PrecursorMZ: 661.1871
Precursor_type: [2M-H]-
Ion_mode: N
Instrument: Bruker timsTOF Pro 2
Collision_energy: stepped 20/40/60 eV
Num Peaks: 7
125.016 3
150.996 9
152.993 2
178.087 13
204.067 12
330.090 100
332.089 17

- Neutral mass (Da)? 331.0975
- Which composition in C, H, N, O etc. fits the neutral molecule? C18H18ClNO3
- Annotate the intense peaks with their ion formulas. 330.090 C18H17ClNO3-; 204.067 C11H10NO3-; 178.087 C10H12NO2-; 150.996 C8H4ClO-
- Enter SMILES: CC(Cc1ccc(NC(=O)Cc2ccc(Cl)cc2)cc1)C(=O)O
